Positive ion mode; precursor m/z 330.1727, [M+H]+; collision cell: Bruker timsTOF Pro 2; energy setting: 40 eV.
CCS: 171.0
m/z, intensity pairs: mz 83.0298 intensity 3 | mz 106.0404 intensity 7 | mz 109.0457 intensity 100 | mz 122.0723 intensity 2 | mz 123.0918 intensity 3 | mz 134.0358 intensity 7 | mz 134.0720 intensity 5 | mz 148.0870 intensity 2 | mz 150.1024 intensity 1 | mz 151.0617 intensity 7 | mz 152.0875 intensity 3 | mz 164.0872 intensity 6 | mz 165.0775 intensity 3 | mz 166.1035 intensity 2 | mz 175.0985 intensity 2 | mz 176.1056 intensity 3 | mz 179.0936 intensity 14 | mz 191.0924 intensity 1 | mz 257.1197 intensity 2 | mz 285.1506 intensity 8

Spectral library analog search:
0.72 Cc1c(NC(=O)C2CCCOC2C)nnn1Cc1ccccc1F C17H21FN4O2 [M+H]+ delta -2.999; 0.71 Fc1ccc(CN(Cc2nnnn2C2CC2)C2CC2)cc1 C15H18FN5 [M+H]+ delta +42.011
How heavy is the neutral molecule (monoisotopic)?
329.1652
Anyone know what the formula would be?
C17H20FN5O
Main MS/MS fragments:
285.1506 C16H18FN4+; 179.0936 C8H11N4O+; 165.0775 C7H9N4O+; 164.0872 C10H11FN+; 151.0617 C6H7N4O+; 134.0358 C6H4N3O+; 109.0457 C7H6F+; 106.0404 C5H4N3+
State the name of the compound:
6-{4-[(2-fluorophenyl)methyl]-1,4-diazepan-1-yl}pyrazine-2-carboxamide
Top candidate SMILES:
c1(F)ccccc1CN1CCCN(c2cncc(C(N)=O)n2)CC1
